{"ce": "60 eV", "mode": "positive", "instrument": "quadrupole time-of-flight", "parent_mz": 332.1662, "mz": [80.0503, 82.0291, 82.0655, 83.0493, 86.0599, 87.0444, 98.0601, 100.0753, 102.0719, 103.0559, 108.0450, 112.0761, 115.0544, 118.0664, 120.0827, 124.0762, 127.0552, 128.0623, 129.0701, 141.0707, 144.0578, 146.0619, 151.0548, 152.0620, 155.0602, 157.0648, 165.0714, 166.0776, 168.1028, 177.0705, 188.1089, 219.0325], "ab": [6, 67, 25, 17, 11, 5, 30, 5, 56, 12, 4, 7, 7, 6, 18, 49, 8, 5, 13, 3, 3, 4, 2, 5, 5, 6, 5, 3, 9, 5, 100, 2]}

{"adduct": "[M+H]+", "formula": "C19H22FNO3", "name": "1-[4-fluoro-2-(hydroxymethyl)pyrrolidin-1-yl]-4-(naphthalen-1-yloxy)butan-1-one", "smiles": "O=C(CCCOc1cccc2ccccc12)N1CC(F)CC1CO"}
